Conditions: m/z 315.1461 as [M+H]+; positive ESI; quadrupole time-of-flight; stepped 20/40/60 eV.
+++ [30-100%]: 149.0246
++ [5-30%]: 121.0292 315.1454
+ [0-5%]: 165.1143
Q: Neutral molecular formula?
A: C16H18N4O3
Q: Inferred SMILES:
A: Cc1nc(C2CCCCN2C(=O)c2ccc3c(c2)OCO3)n[nH]1
